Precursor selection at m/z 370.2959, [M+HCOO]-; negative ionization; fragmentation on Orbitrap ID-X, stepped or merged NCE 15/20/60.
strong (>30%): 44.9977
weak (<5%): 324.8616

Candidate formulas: C20H39NO2 (-1.2 ppm). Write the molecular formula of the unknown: C20H39NO2. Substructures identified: amide; alcohol; long alkyl chain. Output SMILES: C(CCCCCCC=CCCCCCCCC)C(=O)NCCO. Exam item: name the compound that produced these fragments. n-oleoylethanolamine.
